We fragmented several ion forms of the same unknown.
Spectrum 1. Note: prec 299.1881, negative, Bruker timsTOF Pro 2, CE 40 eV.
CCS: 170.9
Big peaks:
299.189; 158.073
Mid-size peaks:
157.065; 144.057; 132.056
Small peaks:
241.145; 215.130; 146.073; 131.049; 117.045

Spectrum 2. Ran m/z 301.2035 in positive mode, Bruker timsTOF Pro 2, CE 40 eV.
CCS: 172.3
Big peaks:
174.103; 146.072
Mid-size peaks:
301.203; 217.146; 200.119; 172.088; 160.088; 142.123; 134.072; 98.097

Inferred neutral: 300.1954 from 299.1881 as [M-H]-, 300.1962 from 301.2035 as [M+H]+
Identify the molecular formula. C17H24N4O. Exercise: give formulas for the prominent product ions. from the [M-H]- precursor, 158.073 C9H8N3-; 144.057 C8H6N3-; 132.056 C7H6N3-; 117.045 C7H5N2-. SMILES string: c1ccc2[nH]c(N3CCCN(C4CCOCC4)CC3)nc2c1.
